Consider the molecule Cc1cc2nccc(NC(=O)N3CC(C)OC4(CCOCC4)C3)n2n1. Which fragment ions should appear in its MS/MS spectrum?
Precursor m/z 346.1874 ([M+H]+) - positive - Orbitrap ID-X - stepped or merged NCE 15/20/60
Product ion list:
Major [30-100%]: 172.1331 [C9H18NO2+]; 175.0615 [C8H7N4O+] | Moderate [5-30%]: 84.0440 [C4H6NO+]; 97.0644 [C6H9O+]; 105.0444 [C6H5N2+]; 148.0503; 160.0378 [C7H4N4O+]; 346.1875 [C17H24N5O3+]
